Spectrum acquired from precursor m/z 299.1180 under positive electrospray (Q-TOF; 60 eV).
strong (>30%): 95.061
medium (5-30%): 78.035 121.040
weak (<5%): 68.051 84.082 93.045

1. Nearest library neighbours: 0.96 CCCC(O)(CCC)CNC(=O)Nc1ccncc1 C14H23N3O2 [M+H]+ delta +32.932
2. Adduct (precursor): [M+H]+
3. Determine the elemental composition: C12H18N4O3S
4. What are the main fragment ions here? 121.040 C6H5N2O+, 95.061 C5H7N2+, 78.035 C5H4N+
5. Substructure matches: sulfonamide; urea; pyridine; piperidine
6. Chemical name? 3-(1-methanesulfonylpiperidin-4-yl)-1-(pyridin-4-yl)urea
7. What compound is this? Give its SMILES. CS(=O)(=O)N1CCC(NC(=O)Nc2ccncc2)CC1
